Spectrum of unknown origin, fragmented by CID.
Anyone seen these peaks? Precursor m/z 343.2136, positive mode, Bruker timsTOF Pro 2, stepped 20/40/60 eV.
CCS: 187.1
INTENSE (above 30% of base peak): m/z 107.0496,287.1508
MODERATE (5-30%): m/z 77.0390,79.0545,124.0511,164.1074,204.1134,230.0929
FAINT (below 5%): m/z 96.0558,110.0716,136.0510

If [M+H]+ is correct, the neutral compound is 343.2136 - 1.0073 = 342.2063 Da.
There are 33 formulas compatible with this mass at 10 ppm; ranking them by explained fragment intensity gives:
C12H26N10S +0.2 ppm, 100%
C19H26N4O2 +2.2 ppm, 100%
C17H31N2O3P -2.6 ppm, 100%
C14H27ClN8 +4.7 ppm, 100%
Fragment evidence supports C19H26N4O2 and C12H26N10S equally; accepted formula C19H26N4O2 at +2.2 ppm with RDBE 9.
Can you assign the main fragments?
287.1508 C15H19N4O2+, loss of butene (C4H8)
230.0929 C12H12N3O2+, loss of C7H15N
204.1134 C11H14N3O+, loss of C8H13NO
164.1074 C10H14NO+, loss of C9H13N3O
124.0511 C5H6N3O+, loss of C14H21NO
107.0496 C7H7O+, loss of C12H20N4O
79.0545 C6H7+, loss of C13H20N4O2
77.0390 C6H5+, loss of C13H22N4O2; phenyl
Substructures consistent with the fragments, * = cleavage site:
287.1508 *n1nc(C)cc1NC(=O)N(Cc1cccc(O)c1)C1CC1
164.1074 *N(Cc1cccc(O)c1)C1CC1
124.0511 *C(=O)Nc1cc(C)nn1*
107.0496 *Cc1cccc(O)c1
Result: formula C19H26N4O2, SMILES Cc1cc(NC(=O)N(Cc2cccc(O)c2)C2CC2)n(C(C)(C)C)n1
